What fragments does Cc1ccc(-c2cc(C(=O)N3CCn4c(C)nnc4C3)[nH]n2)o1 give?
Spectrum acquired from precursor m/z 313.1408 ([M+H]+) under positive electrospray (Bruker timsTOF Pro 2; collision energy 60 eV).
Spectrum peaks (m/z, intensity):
175.0509 (15) <C9H7N2O2+>
139.0994 (8) <C6H11N4+>
120.0449 (100)
119.0496 (45)
96.0561 (10) <C4H6N3+>
91.0548 (14)
65.0386 (9) <C5H5+>
Collision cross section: 180.7
